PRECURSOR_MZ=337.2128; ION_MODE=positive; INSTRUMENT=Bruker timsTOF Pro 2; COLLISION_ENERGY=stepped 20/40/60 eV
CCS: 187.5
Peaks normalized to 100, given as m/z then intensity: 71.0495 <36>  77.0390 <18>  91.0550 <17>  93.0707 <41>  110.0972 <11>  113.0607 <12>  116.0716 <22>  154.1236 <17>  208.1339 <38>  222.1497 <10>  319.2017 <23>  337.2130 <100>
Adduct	[M+H]+
Formula	C18H28N2O4
Smiles	O=C(NC1CCC2(CC1)CN(C(=O)C1CC1)CCO2)C1CCCO1
